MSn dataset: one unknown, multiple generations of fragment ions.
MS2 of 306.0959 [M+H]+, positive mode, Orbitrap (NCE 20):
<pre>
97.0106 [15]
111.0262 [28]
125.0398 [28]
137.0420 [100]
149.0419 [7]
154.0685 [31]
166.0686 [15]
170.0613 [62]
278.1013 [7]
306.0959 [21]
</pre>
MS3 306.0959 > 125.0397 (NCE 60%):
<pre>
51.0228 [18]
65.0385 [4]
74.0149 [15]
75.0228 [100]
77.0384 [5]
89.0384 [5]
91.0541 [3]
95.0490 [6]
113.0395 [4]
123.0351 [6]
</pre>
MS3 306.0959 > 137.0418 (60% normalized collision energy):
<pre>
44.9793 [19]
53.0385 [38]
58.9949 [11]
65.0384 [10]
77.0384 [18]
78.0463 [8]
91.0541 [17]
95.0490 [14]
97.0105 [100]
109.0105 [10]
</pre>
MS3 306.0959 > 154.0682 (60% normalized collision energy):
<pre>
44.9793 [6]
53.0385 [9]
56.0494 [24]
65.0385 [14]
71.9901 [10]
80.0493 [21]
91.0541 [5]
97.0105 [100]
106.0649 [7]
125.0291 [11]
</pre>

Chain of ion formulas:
C16H17FNO2S+ -(C9H11NOS)-> C7H6FO+
C16H17FNO2S+ -(C8H8FNO2)-> C8H9S+
C16H17FNO2S+ -(C8H5FO2)-> C8H12NS+
Formula	C16H16FNO2S
Smiles	O=C(COc1ccccc1F)NCC1(c2cccs2)CC1
